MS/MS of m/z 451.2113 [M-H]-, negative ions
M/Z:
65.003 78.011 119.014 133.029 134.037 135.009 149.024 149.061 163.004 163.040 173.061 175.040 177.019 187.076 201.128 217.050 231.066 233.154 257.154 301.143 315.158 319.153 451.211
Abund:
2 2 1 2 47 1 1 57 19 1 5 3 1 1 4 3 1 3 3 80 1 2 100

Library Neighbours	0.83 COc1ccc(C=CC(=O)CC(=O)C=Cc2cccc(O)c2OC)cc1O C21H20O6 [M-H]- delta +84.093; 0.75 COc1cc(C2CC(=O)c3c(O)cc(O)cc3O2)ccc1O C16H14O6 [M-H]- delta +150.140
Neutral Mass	452.2199
Candidate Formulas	C27H32O6 (-2.9 ppm), C23H28N6O4 (+3.0 ppm), C21H30F2N6OS (+3.5 ppm); 78 CHNOPSFCl formulas within 5 ppm
Formula	C27H32O6
Fragments	301.143 C18H21O4-; 173.061 C11H9O2-; 163.004 C8H3O4-; 149.061 C9H9O2-; 134.037 C8H6O2-
Class	Flavans
Np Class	Shikimates and Phenylpropanoids > Flavonoids
Name	(2S)-2'-methoxykurarinone
Smiles	C=C(C)C(CC=C(C)C)Cc1c(O)cc(OC)c2c1OC(c1ccc(O)cc1OC)CC2=O
Main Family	Fabaceae
Instrument	Orbitrap ID-X
Collision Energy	merged NCE 20/30/60
